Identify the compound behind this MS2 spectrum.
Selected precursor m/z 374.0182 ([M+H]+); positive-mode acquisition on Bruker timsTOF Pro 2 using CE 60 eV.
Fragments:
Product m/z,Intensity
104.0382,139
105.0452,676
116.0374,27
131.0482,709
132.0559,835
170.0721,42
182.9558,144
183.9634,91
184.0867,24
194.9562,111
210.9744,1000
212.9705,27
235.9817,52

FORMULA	C13H16BrN3O3S
SMILES	COC(CS(=O)(=O)Nc1ncc2[nH]ccc2c1Br)C1CC1
NAME	N-{4-bromo-1H-pyrrolo[2,3-c]pyridin-5-yl}-2-cyclopropyl-2-methoxyethane-1-sulfonamide
